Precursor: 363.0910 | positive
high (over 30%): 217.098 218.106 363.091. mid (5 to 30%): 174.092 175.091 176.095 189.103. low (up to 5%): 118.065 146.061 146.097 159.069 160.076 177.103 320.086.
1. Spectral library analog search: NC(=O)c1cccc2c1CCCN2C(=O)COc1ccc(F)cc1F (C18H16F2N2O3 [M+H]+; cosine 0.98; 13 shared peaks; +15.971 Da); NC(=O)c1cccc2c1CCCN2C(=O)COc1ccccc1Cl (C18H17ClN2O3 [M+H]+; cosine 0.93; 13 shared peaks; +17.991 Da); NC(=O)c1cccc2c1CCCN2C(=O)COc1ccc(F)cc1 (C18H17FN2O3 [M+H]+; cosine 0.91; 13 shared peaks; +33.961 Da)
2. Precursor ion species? [M+H]+
3. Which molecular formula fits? C18H16ClFN2O3
4. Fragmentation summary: 176.095 C10H12N2O+
5. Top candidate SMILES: NC(=O)c1cccc2c1CCCN2C(=O)COc1ccc(F)cc1Cl
6. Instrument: Bruker timsTOF Pro 2
7. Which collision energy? 20 eV
8. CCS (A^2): 183.0
